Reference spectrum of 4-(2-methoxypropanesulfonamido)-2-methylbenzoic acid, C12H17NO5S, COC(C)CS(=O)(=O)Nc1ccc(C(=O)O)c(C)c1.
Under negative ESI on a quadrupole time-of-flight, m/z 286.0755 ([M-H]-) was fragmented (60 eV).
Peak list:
|peak_mz|intensity %|Ion|
|-----|-----|-----|
|90.036|13|C6H4N-|
|104.051|12|C7H6N-|
|105.059|35|C7H7N-|
|106.066|100|C7H8N-|
|149.048|2|C8H7NO2-|
